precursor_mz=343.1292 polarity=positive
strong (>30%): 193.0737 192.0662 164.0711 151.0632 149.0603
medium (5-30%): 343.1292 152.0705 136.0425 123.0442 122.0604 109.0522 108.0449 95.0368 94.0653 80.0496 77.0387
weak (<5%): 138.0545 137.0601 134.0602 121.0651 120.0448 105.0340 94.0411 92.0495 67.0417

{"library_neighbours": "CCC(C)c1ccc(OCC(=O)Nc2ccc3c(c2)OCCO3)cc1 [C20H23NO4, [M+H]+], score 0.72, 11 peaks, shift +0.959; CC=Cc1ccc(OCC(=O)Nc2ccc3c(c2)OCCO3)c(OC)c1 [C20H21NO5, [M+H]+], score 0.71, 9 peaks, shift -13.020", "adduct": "[M+H]+", "candidate_formulas": "C18H18N2O5 (+1.0 ppm), C19H14N6O (-2.9 ppm), C14H22F3O4P (+3.3 ppm), C16H15FN6O2 (-6.2 ppm); 78 CHNOPSFCl formulas within 10 ppm", "formula": "C18H18N2O5", "diagnostic_ions": "77.0387 = phenyl", "rdbe": "11", "name": "N-(2,3-dihydro-1,4-benzodioxin-6-yl)-2-(4-acetamidophenoxy)acetamide", "smiles": "CC(=O)Nc1ccc(OCC(=O)Nc2ccc3c(c2)OCCO3)cc1", "instrument": "Bruker timsTOF Pro 2", "collision_energy": "stepped 20/40/60 eV", "ccs": "190.7"}
